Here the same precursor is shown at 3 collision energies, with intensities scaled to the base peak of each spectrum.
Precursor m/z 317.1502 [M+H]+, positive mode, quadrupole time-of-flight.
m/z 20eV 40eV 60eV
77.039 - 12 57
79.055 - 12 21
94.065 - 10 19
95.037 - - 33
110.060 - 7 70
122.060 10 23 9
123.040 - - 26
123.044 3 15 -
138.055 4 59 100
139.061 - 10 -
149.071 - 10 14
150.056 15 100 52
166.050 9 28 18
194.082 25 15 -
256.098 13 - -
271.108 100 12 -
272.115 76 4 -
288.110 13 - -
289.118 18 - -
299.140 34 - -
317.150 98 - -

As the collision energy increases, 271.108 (C15H15N2O3+) gives way to 138.055 (C7H8NO2+) as the dominant ion.
{"fragments": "299.140 C17H19N2O3+; 289.118 C15H17N2O4+; 288.110 C15H16N2O4+; 272.115 C15H16N2O3+; 271.108 C15H15N2O3+; 256.098 C15H14NO3+; 194.082 C10H12NO3+; 166.050 C8H8NO3+", "formula": "C17H20N2O4", "smiles": "CCOc1ccc(OC)cc1NC(=O)c1noc2c1CCCC2", "name": "N-(2-ethoxy-5-methoxyphenyl)-4,5,6,7-tetrahydro-1,2-benzoxazole-3-carboxamide"}
